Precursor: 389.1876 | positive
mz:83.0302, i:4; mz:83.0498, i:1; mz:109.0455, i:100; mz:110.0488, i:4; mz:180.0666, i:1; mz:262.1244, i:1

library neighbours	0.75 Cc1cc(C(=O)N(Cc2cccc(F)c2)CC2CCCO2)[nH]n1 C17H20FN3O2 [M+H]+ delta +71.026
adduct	[M+H]+
neutral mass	388.1798
candidate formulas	C12H27F2N6O4P (+1.0 ppm), C21H25FN2O4 (+1.3 ppm), C22H26F2N2S (+4.8 ppm), C17H34Cl2O5 (+5.1 ppm), C17H29FN4OS2 (+9.4 ppm); 97 CHNOPSFCl formulas within 10 ppm
formula	C21H25FN2O4
diagnostic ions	109.0455 = fluorobenzyl
smiles	O=C(c1coc(C2CCOCC2)n1)N(Cc1ccc(F)cc1)C1CCOCC1
instrument	Bruker timsTOF Pro 2
collision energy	40 eV
ccs	197.8
